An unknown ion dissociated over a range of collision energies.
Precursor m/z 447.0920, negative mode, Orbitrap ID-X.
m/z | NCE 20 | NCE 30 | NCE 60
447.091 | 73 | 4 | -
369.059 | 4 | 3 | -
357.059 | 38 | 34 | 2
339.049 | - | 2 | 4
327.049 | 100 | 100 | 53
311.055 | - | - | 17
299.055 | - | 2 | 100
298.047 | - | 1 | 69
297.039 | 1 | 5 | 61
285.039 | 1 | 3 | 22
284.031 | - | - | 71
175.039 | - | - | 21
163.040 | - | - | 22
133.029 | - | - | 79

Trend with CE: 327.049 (C17H11O7-) dominant early, 299.055 (C16H11O6-) dominant late.
1. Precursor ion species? [M-H]-
2. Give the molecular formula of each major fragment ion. 357.059 C18H13O8-, 327.049 C17H11O7-, 311.055 C17H11O6-, 299.055 C16H11O6-, 298.047 C16H10O6-, 297.039 C16H9O6-, 285.039 C15H9O6-, 284.031 C15H8O6-
3. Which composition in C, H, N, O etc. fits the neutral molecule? C21H20O11
4. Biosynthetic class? Shikimates and Phenylpropanoids > Flavonoids
5. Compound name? Orientin
6. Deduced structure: O=c1cc(-c2ccc(O)c(O)c2)oc2c(C3OC(CO)C(O)C(O)C3O)c(O)cc(O)c12
